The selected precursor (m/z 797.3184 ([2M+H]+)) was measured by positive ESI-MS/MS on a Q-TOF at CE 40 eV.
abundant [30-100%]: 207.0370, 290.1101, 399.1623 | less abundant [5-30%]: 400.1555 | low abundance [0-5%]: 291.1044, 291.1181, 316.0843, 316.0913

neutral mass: 398.1554
formula: C21H20F2N4O2
fragments: 399.1623 C21H21F2N4O2+; 290.1101 C15H14F2N3O+
smiles: Cc1ccc(OC2CCN(C(=O)c3c[nH]nc3-c3c(F)cccc3F)CC2)nc1
